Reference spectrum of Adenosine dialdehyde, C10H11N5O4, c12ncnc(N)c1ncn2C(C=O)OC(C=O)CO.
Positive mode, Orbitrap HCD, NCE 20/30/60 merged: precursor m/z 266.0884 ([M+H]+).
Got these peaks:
m/z 94.0399 : 3%; 119.0351 : 8% "C5H3N4+"; 136.0617 : 100% "C5H6N5+"; 137.0458 : 6%; 266.0891 : 13% "C10H12N5O4+".
